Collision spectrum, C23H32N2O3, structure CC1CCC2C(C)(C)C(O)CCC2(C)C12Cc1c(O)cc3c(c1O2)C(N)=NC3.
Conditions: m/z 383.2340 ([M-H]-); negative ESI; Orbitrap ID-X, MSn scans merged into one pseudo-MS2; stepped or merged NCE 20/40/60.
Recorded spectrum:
175.0510 (999, C9H7N2O2-), 383.2319 (516, C23H31N2O3-), 176.0589 (483, C9H8N2O2-), 148.0403 (120, C8H6NO2-), 159.0324 (105, C9H5NO2-), 131.0614 (75, C8H7N2-), 187.0509 (70, C10H7N2O2-), 104.0505 (63, C7H6N-), 161.0355 (61, C8H5N2O2-), 162.0434 (39, C8H6N2O2-), 121.0294 (33, C7H5O2-), 171.0323 (23, C10H5NO2-), 146.0247 (22, C8H4NO2-), 131.0376 (22, C8H5NO-)
